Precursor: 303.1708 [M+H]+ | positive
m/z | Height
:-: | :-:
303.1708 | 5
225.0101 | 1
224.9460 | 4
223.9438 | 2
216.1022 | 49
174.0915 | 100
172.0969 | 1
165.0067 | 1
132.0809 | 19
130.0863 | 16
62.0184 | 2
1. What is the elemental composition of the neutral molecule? C17H22N2O3
2. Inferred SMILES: CC(=O)N1CCc2ccccc2C1CC(=O)N1CC(C)(O)C1
3. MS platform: Orbitrap ID-X
4. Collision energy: 20% (normalized)
